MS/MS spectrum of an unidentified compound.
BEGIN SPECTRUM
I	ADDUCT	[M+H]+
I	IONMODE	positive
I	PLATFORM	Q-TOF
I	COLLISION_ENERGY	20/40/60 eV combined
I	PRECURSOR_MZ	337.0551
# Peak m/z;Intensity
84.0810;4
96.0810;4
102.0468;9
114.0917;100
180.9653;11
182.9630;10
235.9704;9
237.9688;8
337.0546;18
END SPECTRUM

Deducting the [M+H]+ adduct from the precursor gives 337.0551 - 1.0073 = 336.0478 Da.
The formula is C15H17BrN2O2 (+1.4 ppm, RDBE 8).
Here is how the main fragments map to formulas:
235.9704 C10H7BrNO+, loss of C5H11NO
114.0917 C6H12NO+, loss of C9H6BrNO
96.0810 C6H10N+, loss of C9H8BrNO2
84.0810 C5H10N+, loss of C10H8BrNO2; tetrahydropyridinium (piperidine type)
Spectrum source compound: OC1CCCN(Cc2ncc(-c3ccccc3Br)o2)C1, C15H17BrN2O2.
